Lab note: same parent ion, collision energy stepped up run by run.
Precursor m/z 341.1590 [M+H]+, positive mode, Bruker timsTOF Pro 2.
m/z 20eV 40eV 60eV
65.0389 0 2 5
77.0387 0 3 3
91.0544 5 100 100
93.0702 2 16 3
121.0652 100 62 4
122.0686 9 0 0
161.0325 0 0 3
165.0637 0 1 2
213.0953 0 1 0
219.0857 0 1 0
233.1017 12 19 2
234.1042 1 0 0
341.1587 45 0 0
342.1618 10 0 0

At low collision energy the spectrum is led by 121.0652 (C8H9O+); at high energy, 91.0544 (C7H7+) takes over.
Q: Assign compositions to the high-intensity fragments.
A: 233.1017 C9H12F3N4+; 121.0652 C8H9O+; 93.0702 C7H9+; 91.0544 C7H7+
Q: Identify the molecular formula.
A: C16H19F3N4O
Q: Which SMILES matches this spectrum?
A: COc1ccccc1CN(C)c1nc(N(C)C)cc(C(F)(F)F)n1
Q: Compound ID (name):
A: N2-[(2-methoxyphenyl)methyl]-N2,N4,N4-trimethyl-6-(trifluoromethyl)pyrimidine-2,4-diamine
